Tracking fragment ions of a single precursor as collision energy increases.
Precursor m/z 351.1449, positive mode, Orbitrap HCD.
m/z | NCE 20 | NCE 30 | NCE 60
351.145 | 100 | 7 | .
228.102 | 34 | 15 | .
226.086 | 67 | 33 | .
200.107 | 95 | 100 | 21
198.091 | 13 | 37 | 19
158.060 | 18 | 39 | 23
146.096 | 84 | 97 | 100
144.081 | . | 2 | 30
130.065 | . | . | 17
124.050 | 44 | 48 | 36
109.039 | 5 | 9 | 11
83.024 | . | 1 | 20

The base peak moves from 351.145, C19H19N4O3+, at the lowest energy to 146.096, C10H12N+, at the highest.
ADDUCT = [M+H]+
FRAGMENTS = 200.107 C13H14NO+, 198.091 C13H12NO+, 158.060 C10H8NO+, 146.096 C10H12N+, 144.081 C10H10N+, 130.065 C9H8N+, 124.050 C5H6N3O+, 109.039 C5H5N2O+
FORMULA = C19H18N4O3
SMILES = Cc1nc(-c2noc(C3CC(=O)N(c4ccc5c(c4)CCC5)C3)n2)co1
